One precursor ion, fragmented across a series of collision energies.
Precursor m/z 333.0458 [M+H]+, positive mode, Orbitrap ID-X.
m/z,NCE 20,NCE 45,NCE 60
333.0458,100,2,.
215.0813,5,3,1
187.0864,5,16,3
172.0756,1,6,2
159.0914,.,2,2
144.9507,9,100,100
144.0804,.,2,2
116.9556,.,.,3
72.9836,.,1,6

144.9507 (C5H2ClOS+) becomes the base peak at high energy, while 333.0458 (C16H14ClN2O2S+) holds that role at low energy.
{"formula": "C16H13ClN2O2S", "smiles": "Cc1coc(-c2cc(NC(=O)c3ccc(Cl)s3)ccc2C)n1"}
